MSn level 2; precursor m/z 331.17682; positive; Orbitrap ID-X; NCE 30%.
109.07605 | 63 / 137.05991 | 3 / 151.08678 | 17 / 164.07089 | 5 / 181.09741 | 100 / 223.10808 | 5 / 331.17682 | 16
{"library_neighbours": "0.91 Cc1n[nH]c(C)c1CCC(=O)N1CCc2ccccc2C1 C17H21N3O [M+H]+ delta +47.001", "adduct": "[M+H]+", "formula": "C17H22N4O3", "smiles": "COc1cccc(C=NNC(=O)CCc2c(C)n[nH]c2C)c1OC"}
